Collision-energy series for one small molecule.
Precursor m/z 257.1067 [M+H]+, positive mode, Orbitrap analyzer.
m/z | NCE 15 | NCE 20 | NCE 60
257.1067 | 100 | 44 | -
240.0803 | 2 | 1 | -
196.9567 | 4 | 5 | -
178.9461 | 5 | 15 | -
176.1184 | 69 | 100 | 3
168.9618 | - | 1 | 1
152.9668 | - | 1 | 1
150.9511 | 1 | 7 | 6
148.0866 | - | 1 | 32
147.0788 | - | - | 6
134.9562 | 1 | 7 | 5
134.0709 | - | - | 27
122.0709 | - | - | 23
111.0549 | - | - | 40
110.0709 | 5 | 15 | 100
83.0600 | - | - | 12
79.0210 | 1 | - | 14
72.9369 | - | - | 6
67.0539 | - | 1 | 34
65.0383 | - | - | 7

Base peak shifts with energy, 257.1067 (C10H17N4O2S+) first, then 110.0709 (C5H8N3+) at the top of the ramp.
Elemental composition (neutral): C10H16N4O2S. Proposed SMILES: Cc1cnc(NCC2(S(N)(=O)=O)CCC2)nc1.
